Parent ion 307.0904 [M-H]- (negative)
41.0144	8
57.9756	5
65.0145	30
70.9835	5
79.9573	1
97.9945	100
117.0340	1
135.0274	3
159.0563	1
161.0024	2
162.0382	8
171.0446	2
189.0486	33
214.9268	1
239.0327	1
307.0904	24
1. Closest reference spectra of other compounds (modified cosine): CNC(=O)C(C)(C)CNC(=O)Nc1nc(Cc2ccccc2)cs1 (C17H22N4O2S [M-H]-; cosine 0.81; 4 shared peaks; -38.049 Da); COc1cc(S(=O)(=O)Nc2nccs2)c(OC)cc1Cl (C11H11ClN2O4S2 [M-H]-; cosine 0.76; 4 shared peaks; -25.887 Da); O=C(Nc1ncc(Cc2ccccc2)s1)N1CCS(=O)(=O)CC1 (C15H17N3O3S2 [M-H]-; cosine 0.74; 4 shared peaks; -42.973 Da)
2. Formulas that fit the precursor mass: C10H20N4O3S2 (0.0 ppm), C18H16N2OS (-2.1 ppm), C11H13FN8S (+2.9 ppm); 28 CHNOPSFCl formulas within 5 ppm
3. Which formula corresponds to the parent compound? C18H16N2OS
4. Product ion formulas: 189.0486 C10H9N2S-, 97.9945 C3H2N2S-
5. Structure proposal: O=C(Cc1ccccc1)Nc1ncc(Cc2ccccc2)s1
6. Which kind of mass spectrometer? Orbitrap ID-X, MSn scans merged into one pseudo-MS2
7. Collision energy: merged NCE 20/30/40/60
